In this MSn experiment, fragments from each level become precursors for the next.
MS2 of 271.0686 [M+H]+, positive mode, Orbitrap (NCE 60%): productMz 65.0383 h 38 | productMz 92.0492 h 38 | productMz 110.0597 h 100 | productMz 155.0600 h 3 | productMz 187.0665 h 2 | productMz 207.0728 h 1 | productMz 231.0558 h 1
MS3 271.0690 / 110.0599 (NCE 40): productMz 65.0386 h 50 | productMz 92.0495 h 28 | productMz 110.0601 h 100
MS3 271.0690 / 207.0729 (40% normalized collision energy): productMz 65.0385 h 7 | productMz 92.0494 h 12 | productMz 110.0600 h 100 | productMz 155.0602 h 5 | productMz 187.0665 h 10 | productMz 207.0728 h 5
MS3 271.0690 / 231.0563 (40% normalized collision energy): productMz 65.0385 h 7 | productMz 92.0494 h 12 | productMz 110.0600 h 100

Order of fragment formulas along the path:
C12H10F3N2O2+, minus CHFO2 gives C11H9F2N2+
C12H10F3N2O2+, minus F2H2 gives C12H8FN2O2+
Molecular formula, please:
C12H9F3N2O2
Proposed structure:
O=C(O)c1cn(Cc2ccccn2)cc1C(F)(F)F
